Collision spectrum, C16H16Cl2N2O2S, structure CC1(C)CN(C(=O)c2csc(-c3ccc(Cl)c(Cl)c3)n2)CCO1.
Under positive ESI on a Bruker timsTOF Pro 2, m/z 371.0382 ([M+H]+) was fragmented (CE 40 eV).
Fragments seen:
intense: 255.939
moderate: 183.973, 227.945, 254.956, 273.951, 298.982, 299.972
faint: 98.098
Ion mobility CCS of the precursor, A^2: 186.8
